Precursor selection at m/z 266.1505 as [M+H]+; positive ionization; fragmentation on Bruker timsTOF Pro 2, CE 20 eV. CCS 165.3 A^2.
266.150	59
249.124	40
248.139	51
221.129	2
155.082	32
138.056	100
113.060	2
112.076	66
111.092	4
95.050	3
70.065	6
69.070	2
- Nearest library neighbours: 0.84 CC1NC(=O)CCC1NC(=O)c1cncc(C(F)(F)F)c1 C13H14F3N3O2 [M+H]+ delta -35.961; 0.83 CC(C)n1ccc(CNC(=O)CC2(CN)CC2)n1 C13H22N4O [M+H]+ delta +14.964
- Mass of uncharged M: 265.1426
- Formula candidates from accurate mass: C10H20FN3O4 (-2.1 ppm), C13H19N3O3 (+2.2 ppm), C11H16FN7 (-7.2 ppm), C13H22ClF2N (+8.8 ppm); 10 CHNOPSFCl formulas within 10 ppm
- State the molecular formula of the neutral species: C13H19N3O3
- Assigned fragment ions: 249.124 C13H17N2O3+, 248.139 C13H18N3O2+, 155.082 C7H11N2O2+, 138.056 C7H8NO2+, 112.076 C6H10NO+, 111.092 C6H11N2+, 95.050 C6H7O+, 70.065 C4H8N+
- Top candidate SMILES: n1c(CC)oc(C)c1C(=O)NC1CCC(=O)NC1C
- Common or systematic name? 2-ethyl-5-methyl-N-(2-methyl-6-oxopiperidin-3-yl)-1,3-oxazole-4-carboxamide
